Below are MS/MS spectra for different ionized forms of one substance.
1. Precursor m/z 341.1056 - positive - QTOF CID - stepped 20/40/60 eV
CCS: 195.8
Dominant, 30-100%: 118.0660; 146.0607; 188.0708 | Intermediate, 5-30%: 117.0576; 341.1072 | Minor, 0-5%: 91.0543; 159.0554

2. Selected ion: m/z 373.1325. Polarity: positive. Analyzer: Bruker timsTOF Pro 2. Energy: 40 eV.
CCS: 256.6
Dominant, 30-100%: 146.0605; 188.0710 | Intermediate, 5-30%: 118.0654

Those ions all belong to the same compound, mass 372.1245 from 341.1056 as [M+H-CH3OH]+; 372.1252 from 373.1325 as [M+H]+.
- What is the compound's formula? C20H21ClN2O3
- Fragment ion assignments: from the [M+H-CH3OH]+ precursor, 188.0708 C11H10NO2+, 146.0607 C9H8NO+, 118.0660 C8H8N+, 117.0576 C8H7N+, 91.0543 C7H7+
- Output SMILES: COC(CNC(=O)c1ccc2c(c1)CCN2C(C)=O)c1ccc(Cl)cc1
